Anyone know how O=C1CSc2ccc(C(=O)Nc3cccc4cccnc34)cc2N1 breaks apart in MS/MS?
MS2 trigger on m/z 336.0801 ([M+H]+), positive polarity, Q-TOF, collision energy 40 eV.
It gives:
mz = 122.006 164.017 192.012 194.009 318.070
Rel. Int. = 269 288 1000 67 92
CCS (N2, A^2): 180.6
